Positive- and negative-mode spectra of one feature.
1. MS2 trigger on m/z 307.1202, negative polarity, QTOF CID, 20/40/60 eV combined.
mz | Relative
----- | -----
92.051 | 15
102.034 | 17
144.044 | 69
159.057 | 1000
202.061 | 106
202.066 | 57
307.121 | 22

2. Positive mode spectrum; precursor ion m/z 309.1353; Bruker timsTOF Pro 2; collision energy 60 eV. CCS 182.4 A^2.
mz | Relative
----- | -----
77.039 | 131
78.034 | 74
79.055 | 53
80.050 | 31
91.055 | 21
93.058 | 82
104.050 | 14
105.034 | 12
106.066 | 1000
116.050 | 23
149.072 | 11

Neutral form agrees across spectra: 308.1275 from 307.1202 as [M-H]-; 308.1280 from 309.1353 as [M+H]+.
Formula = C17H16N4O2
Fragments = from the [M-H]- precursor, 202.061 C10H8N3O2-; 159.057 C9H7N2O-; 144.044 C9H6NO-
Smiles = O=C(NCCc1ccncc1)Nc1cc(-c2ccccc2)on1
